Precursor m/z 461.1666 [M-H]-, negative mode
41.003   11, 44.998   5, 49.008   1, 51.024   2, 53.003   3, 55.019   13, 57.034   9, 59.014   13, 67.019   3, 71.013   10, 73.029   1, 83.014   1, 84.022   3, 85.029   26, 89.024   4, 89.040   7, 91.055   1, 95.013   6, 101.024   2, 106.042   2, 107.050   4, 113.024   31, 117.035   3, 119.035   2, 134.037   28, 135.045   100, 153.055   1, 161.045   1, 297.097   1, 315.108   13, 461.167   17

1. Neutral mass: 462.1737
2. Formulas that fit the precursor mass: C20H30O12 (+0.3 ppm), C22H27FN4O4S (+0.4 ppm), C17H28ClFN8O2S (+2.2 ppm), C22H30N4O3S2 (-4.4 ppm); 130 CHNOPSFCl formulas within 5 ppm
3. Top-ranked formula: C20H30O12
4. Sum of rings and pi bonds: 6
5. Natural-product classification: Shikimates and Phenylpropanoids / Phenylethanoids (C6-C2) / Phenylethanoids
6. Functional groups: phenol; alcohol; glycoside; benzene ring
7. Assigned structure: CC1OC(OC2C(O)C(CO)OC(OCCc3ccc(O)c(O)c3)C2O)C(O)C(O)C1O
8. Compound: Verbasoside
9. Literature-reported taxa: Rehmannia glutinosa, Barleria strigosa and others
10. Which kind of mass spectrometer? Orbitrap ID-X, MSn scans merged into one pseudo-MS2
11. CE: merged NCE 20/40/45/60
